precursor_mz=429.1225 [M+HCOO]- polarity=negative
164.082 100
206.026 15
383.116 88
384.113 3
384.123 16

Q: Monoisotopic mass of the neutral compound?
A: 384.1232
Q: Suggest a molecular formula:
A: C17H19F3N4OS
Q: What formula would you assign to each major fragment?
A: 383.116 C17H18F3N4OS-, 164.082 C8H10N3O-
Q: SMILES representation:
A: O=C(CN1CCCC(c2nc(C(F)(F)F)cs2)C1)NCc1cccnc1
Q: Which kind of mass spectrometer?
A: Bruker timsTOF Pro 2
Q: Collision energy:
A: 20 eV
Q: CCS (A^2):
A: 207.5
